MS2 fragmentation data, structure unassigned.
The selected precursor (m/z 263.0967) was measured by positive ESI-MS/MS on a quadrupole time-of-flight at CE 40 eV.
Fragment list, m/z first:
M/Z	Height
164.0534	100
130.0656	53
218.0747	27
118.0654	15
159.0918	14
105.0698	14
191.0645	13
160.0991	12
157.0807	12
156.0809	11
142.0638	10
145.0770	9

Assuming [M+H]+, subtracting the adduct gives 263.0967 - 1.0073 = 262.0894 Da for the neutral.
Candidates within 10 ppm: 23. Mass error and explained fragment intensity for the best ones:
C9H15FN4O2S -2.1 ppm, 82%
C12H14N4OS +2.3 ppm, 100%
C10H19N2O2PS -4.1 ppm, 69%
In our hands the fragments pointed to C12H14N4OS: +2.3 ppm, RDBE 8.
My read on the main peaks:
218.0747 C11H12N3S+, loss of formamide (or NH3 + CO) (CH3NO)
105.0698 C8H9+, loss of C4H6N4OS
Answer: 2-{[4-(2,4-dimethylphenyl)-4H-1,2,4-triazol-3-yl]sulfanyl}acetamide; C12H14N4OS; C(Sc1nncn1-c1ccc(C)cc1C)C(N)=O
Positional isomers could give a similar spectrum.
